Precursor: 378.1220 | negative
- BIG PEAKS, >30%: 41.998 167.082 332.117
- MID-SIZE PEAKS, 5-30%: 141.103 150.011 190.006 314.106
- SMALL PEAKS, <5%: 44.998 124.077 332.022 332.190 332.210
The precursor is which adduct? [M+HCOO]-
Neutral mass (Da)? 333.1244
Possible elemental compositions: C14H24Cl2F3N (0.0 ppm), C17H20ClN3O2 (-1.8 ppm), C12H20ClF4N3O (+2.1 ppm); 28 CHNOPSFCl formulas within 5 ppm
What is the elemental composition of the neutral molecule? C17H20ClN3O2
Parent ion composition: C18H21ClN3O4-
What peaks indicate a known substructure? 41.998 = cyanate
What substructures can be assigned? amide, benzene ring, indole, aryl chloride
Please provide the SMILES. NC(=O)C1(NC(=O)Cn2ccc3ccc(Cl)cc32)CCCCC1
Which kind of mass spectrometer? Orbitrap ID-X, MSn scans merged into one pseudo-MS2
Energy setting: stepped or merged NCE 15/20/40/60
